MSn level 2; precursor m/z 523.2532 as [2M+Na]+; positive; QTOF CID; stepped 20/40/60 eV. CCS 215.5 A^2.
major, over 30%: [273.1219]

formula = C13H18N2O3
